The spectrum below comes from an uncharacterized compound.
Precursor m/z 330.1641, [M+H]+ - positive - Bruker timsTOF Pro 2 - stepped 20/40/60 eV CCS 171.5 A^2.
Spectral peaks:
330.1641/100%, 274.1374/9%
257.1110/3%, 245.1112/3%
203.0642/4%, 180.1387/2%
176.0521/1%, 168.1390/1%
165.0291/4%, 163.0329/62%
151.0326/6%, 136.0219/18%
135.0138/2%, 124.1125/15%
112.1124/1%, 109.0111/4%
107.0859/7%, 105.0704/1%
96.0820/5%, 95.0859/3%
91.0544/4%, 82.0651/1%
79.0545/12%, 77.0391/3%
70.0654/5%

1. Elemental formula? C18H23N3OS
2. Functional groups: amide; aniline nitrogen; benzene ring; pyrrolidine; thiazole
3. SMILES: CCC(=O)N1CCCC1C1CCCN1c1nc2ccccc2s1
